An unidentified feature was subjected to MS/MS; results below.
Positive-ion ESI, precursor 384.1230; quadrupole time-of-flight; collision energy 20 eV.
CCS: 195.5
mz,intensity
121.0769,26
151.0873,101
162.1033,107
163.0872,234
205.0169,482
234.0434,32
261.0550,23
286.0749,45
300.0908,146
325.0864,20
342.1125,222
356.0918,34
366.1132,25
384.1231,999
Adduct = [M+H]+
Formula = C19H18ClN5O2
Smiles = Cc1nnc(C23CCC2CCN3C(=O)c2ccn(-c3cccc(Cl)c3)n2)o1
